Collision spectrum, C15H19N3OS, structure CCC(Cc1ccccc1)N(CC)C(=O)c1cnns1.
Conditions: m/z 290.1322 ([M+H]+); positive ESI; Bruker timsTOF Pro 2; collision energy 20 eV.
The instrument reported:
| m/z | rel. int. | ion |
|---|---|---|
| 91.0548 | 999 | C7H7+ |
| 133.1020 | 620 | C10H13+ |
| 158.0386 | 51 | C5H8N3OS+ |
| 176.1433 | 20 | C12H18N+ |
| 204.1388 | 153 | C13H18NO+ |
| 290.1332 | 733 | C15H20N3OS+ |
CCS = 163.1
